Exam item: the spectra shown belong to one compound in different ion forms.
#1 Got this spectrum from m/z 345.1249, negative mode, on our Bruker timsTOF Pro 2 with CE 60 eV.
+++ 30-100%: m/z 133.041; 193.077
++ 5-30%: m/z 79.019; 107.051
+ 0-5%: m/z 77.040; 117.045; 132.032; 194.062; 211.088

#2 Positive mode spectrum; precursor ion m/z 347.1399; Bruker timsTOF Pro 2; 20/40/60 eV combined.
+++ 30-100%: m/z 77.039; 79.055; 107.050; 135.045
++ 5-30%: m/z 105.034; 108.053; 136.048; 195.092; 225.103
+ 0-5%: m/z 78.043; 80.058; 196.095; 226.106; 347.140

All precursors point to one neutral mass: 346.1322 from 345.1249 as [M-H]-, 346.1326 from 347.1399 as [M+H]+.
Q: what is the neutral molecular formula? C21H18N2O3. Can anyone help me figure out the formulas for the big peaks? from the [M-H]- precursor, 193.077 C13H9N2-; 133.041 C7H5N2O-; 107.051 C7H7O-; 79.019 C5H3O-. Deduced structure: O=C(Nc1ccccc1NC(=O)c1ccoc1C1CC1)c1ccccc1. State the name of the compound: N-(2-benzamidophenyl)-2-cyclopropylfuran-3-carboxamide.
